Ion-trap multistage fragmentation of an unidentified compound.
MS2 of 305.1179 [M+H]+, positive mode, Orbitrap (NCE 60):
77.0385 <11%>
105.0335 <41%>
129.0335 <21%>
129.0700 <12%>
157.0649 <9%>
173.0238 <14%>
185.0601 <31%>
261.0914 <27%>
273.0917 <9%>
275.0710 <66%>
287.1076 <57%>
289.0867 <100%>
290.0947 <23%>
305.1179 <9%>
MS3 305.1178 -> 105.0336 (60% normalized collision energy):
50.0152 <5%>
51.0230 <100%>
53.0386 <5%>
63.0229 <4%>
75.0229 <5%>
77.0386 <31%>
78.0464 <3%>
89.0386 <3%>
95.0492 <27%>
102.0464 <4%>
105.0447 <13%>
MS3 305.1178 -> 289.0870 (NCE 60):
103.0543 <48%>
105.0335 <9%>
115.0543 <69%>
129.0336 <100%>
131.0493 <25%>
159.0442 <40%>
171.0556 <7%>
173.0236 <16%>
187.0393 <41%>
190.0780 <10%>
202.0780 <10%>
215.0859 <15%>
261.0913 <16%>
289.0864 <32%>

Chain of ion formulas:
C20H17O3+ -(CH4)-> C19H13O3+
{"formula": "C20H16O3", "smiles": "CC1(C)C=Cc2c(ccc3c(=O)cc(-c4ccccc4)oc23)O1", "name": "8,8-Dimethyl-2-phenyl-4H,8H-benzo(1,2-b:3,4-b')dipyran-4-one", "main_genus": "Lonchocarpus"}
